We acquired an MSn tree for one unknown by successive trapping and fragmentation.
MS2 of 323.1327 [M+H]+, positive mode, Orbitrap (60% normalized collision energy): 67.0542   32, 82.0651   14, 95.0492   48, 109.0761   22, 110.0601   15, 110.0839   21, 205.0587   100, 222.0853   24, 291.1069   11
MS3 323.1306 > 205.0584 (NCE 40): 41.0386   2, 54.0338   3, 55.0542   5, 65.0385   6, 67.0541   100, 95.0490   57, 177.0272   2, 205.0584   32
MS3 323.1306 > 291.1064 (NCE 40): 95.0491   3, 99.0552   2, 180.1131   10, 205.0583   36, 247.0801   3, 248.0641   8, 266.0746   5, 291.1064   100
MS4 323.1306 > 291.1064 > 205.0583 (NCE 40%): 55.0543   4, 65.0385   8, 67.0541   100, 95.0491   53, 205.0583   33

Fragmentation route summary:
C12H18F3N4O3+ -(C4H10N2O2)-> C8H8F3N2O+
C12H18F3N4O3+ -(CH4O)-> C11H14F3N4O2+ -(C3H6N2O)-> C8H8F3N2O+
Top-ranked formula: C12H17F3N4O3
Propose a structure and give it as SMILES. COCCNC(=O)N1CCC(c2nnc(C(F)(F)F)o2)CC1
